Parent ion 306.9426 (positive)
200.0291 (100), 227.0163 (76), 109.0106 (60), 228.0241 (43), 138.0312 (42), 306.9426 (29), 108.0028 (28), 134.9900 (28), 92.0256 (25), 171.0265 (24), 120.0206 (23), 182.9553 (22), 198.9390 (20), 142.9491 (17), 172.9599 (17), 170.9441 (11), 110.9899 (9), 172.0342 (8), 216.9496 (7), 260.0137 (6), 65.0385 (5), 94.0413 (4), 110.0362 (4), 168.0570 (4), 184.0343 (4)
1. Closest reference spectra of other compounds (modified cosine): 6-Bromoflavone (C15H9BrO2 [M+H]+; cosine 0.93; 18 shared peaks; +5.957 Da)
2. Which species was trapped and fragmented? [M+H]+
3. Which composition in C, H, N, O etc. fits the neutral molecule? C13H7BrO2S
4. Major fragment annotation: 228.0241 C13H8O2S+, 227.0163 C13H7O2S+, 200.0291 C12H8OS+, 184.0343 C12H8S+
5. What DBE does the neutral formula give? 10
6. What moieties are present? benzene ring, thiophene, aryl bromide
7. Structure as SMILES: O=c1cc(-c2cccs2)oc2ccc(Br)cc12
8. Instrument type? Orbitrap ID-X
9. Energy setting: NCE 60
